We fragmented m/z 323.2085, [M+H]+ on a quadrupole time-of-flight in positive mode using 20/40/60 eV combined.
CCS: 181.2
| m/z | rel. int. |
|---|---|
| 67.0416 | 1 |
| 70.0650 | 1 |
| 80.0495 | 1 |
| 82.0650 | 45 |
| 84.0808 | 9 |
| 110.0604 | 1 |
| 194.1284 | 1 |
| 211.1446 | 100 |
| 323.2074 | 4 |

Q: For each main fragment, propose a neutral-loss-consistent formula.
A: 211.1446 C11H19N2O2+, 84.0808 C5H10N+, 82.0650 C5H8N+
Q: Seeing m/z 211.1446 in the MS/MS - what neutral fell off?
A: C5H8N2O
Q: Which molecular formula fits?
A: C16H26N4O3
Q: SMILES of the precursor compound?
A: CC(C)c1nc(C2CCCN2CC(=O)NCC2CCOC2)no1
